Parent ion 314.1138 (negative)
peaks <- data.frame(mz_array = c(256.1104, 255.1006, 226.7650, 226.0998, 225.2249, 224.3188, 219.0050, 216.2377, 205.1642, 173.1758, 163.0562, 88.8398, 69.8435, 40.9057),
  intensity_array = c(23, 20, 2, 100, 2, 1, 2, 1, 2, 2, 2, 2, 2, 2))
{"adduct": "[M-H]-", "neutral_mass": "315.1219", "candidate_formulas": "C12H21F3NO3P (-0.1 ppm), C16H17N3O4 (-2.6 ppm), C12H13N9O2 (+5.9 ppm); 43 CHNOPSFCl formulas within 10 ppm", "formula": "C16H17N3O4", "precursor_ion": "C16H16N3O4-", "fragments": "256.1104 C14H14N3O2-; 226.0998 C13H12N3O-", "smiles": "n1oc(C2CCN(C(=O)c3cccc(C(=O)O)c3)CC2)nc1C", "instrument": "Bruker timsTOF Pro 2", "collision_energy": "40 eV", "ccs": "193.8"}
